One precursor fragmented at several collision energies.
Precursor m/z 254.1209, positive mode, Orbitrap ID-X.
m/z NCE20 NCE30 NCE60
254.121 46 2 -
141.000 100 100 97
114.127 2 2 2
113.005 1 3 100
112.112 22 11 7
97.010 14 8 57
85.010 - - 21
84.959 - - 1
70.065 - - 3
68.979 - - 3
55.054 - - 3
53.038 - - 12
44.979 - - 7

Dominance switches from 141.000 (C6H5O2S+) to 113.005 (C5H5OS+) across the collision energy range.
1. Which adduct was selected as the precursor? [M+H]+
2. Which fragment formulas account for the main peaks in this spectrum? 141.000 C6H5O2S+, 113.005 C5H5OS+, 112.112 C7H14N+, 97.010 C5H5S+, 85.010 C4H5S+, 53.038 C4H5+
3. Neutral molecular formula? C13H19NO2S
4. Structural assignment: CC1CCCC(C)N1Cc1ccc(C(=O)O)s1
